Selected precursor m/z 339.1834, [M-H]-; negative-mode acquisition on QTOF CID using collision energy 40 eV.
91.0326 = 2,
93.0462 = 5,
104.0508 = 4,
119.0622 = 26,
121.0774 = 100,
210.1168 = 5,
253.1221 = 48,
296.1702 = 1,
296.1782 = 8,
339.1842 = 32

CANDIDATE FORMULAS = C19H24N4O2 (+2.2 ppm), C12H21FN10O (+6.7 ppm), C24H24N2 (-9.6 ppm); 37 CHNOPSFCl formulas within 10 ppm
FORMULA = C19H24N4O2
FRAGMENTS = 296.1782 C18H22N3O-, 121.0774 C7H9N2-, 119.0622 C7H7N2-
NEUTRAL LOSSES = CHNO (isocyanic acid) to 296.1782
GROUPS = amide, tertiary amine, benzene ring, morpholine, pyrazole
SMILES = O=C(Nc1ccc(CN2CCOCC2)cc1)c1[nH]nc2c1CCCC2
